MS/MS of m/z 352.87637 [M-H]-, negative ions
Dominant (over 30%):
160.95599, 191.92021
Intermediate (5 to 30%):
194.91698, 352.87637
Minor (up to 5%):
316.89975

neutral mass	353.8843
formula	C12H6Cl4O2S
neutral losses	ClH (hydrogen chloride) to 316.89975
class	Aryl thioethers
name	bithionol
smiles	c1c(Cl)cc(Sc2cc(Cl)cc(Cl)c2O)c(O)c1Cl
instrument	Orbitrap ID-X
collision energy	NCE 30%
